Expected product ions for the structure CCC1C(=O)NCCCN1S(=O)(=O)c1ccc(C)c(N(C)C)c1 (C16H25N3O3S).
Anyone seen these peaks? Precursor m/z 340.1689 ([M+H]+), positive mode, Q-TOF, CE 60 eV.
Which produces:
strong (>30%): 134.0972 [C9H12N+] 119.0732 [C8H9N+] 118.0658 [C8H8N+] 91.0550 [C7H7+] 82.0654 [C5H8N+] 77.0393 [C6H5+]
medium (5-30%): 94.0655 [C6H8N+] 93.0702 [C7H9+]
